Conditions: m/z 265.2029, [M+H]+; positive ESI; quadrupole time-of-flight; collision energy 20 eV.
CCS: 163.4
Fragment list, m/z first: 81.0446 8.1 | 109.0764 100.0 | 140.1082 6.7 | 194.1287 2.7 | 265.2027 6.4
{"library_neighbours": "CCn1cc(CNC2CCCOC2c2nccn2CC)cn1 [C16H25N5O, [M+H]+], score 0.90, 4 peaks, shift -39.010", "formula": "C14H24N4O", "smiles": "CCn1nccc1CN1CCN(C(C)=O)CC1(C)C"}
